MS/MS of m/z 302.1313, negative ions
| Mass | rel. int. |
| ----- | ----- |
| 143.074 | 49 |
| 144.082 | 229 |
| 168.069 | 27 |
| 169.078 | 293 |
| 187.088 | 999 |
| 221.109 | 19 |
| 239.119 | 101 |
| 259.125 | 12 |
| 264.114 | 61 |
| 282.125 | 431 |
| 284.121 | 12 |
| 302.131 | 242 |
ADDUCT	[M-H]-
CANDIDATE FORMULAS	C8H20ClF2N7O (-0.1 ppm), C16H18FN3O2 (+0.9 ppm), C16H21N3OS (-6.5 ppm), C9H23F2N5S2 (+7.5 ppm), C14H17F4N3 (+9.0 ppm); 28 CHNOPSFCl formulas within 10 ppm
FORMULA	C16H18FN3O2
PRECURSOR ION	C16H17FN3O2-
SMILES	Cc1cc(C)c2cc(C(=O)N3CC(F)CC3C(N)=O)[nH]c2c1
INSTRUMENT	Bruker timsTOF Pro 2
COLLISION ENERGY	stepped 20/40/60 eV
CCS	172.1
